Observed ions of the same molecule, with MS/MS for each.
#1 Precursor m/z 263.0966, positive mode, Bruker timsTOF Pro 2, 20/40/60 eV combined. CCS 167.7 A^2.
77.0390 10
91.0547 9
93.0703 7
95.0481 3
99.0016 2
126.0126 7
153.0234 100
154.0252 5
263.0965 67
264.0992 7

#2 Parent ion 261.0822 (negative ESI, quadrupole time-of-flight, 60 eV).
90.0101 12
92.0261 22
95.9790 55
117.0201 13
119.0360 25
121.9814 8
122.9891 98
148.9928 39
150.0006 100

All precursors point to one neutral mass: 262.0893 from 263.0966 as [M+H]+, 262.0895 from 261.0822 as [M-H]-.
{"formula": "C12H14N4OS", "fragments": "from the [M+H]+ precursor, 153.0234 C5H5N4S+, 93.0703 C7H9+, 91.0547 C7H7+, 77.0390 C6H5+", "smiles": "c1ncc2[nH]c(SCC3CC4CCC3O4)nc2n1", "name": "8-[({7-oxabicyclo[2.2.1]heptan-2-yl}methyl)sulfanyl]-7H-purine"}
